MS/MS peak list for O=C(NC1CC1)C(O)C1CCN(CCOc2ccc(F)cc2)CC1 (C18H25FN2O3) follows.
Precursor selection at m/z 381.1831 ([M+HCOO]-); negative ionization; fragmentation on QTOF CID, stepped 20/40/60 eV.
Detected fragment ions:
peak_list = {91.020: 5, 111.026: (86, "C6H4FO-"), 335.178: (100, "C18H24FN2O3-"), 335.187: 23}
